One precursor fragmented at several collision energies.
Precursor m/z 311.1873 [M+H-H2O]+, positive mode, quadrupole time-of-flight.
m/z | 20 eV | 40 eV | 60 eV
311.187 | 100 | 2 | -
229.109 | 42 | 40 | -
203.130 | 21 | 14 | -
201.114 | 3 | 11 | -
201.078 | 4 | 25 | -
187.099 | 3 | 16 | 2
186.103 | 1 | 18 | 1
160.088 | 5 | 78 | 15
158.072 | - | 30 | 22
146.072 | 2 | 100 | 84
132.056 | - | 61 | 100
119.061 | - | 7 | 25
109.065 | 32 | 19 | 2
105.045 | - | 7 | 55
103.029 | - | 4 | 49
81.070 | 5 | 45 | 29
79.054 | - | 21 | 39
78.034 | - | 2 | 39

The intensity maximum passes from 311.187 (C18H23N4O+) at low energy to 132.056 (C7H6N3+) at high energy.
{"formula": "C18H24N4O2", "smiles": "C1(C(C)(O)CC(=O)N2CCCN(c3ncccc3C#N)CC2)CC1"}
